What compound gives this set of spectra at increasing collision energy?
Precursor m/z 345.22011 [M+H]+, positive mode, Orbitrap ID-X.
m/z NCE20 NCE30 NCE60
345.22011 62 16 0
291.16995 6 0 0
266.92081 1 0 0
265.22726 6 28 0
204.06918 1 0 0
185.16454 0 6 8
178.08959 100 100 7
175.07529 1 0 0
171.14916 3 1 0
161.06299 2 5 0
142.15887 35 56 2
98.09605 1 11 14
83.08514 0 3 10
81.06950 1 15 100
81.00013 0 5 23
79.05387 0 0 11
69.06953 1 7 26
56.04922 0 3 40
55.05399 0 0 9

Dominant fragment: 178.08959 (C7H16NO2S+) at low energy, 81.06950 (C6H9+) at high energy.
fragments: 265.22726 C16H29N2O+, 178.08959 C7H16NO2S+, 142.15887 C9H20N+, 98.09605 C6H12N+, 81.06950 C6H9+, 81.00013 CH5O2S+, 79.05387 C6H7+, 69.06953 C5H9+
formula: C17H32N2O3S
smiles: CC1CCCCC1CCNC(=O)NC1CCCC(S(C)(=O)=O)C1
